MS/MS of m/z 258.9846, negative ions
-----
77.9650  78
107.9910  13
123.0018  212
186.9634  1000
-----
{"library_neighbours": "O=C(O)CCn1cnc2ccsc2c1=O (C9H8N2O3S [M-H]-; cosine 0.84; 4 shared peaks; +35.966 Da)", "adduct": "[M-H]-", "candidate_formulas": "C5H4ClF3N4O3 (-2.0 ppm), C8H8N2O4S2 (-2.6 ppm), C7H3F2N4O3P (+3.1 ppm), C10H9ClO4S (+3.3 ppm), C8H11ClF2OS2 (+4.2 ppm); 21 CHNOPSFCl formulas within 5 ppm", "formula": "C8H8N2O4S2", "precursor_ion": "C8H7N2O4S2-", "fragments": "186.9634 C5H3N2O2S2-, 77.9650 NO2S-", "groups": "carboxylic acid; nitrile; sulfonamide; thiophene", "smiles": "N#Cc1sccc1S(=O)(=O)NCCC(=O)O", "instrument": "Orbitrap ID-X", "collision_energy": "30% (normalized)"}
